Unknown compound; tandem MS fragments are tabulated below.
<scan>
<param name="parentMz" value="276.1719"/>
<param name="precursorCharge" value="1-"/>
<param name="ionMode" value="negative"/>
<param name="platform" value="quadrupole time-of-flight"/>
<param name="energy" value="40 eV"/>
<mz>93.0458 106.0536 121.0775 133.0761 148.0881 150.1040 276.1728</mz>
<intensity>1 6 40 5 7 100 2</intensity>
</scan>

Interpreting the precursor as [M-H]- gives M = 276.1719 + 1.0073, i.e. 277.1792 Da.
Within 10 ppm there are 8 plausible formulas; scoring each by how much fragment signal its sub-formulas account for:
C15H23N3O2 +0.5 ppm, 100%
C8H23N9S -1.9 ppm, 93%
C13H28NO3P -5.4 ppm, 100%
C14H28ClNO2 -6.1 ppm, 97%
C13H22F3N3 +9.4 ppm, 93%
Equal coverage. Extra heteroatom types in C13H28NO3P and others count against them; C15H23N3O2 stands (+0.5 ppm, RDBE 6).
Peak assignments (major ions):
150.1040 C8H12N3-, loss of C7H10O2
148.0881 C8H10N3-, loss of C7H12O2
133.0761 C8H9N2-, loss of C7H13NO2
121.0775 C7H9N2-, loss of C8H13NO2
106.0536 C6H6N2-, loss of C9H16NO2
On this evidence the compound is 4-(1H-imidazol-2-yl)-1-(2-methyloxane-3-carbonyl)piperidine (C15H23N3O2), SMILES CC1OCCCC1C(=O)N1CCC(c2ncc[nH]2)CC1.
